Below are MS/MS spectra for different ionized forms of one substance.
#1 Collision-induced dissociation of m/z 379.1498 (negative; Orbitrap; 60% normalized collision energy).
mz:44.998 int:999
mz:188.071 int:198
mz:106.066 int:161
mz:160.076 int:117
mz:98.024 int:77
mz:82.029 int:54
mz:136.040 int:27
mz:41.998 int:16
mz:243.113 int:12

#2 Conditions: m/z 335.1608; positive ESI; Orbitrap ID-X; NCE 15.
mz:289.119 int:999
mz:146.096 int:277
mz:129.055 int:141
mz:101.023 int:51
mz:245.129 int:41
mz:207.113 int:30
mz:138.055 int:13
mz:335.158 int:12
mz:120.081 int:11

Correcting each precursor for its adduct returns 334.1516 from 379.1498 as [M+HCOO]-; 334.1535 from 335.1608 as [M+H]+.
What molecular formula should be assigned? C17H22N2O5. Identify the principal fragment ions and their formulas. from the [M+H]+ precursor, 289.119 C15H17N2O4+, 245.129 C14H17N2O2+, 146.096 C10H12N+, 129.055 C6H9O3+, 101.023 C4H5O3+. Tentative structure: CCOC(=O)CCC(=O)NCC1CN(c2ccc(C)cc2)C(=O)O1.
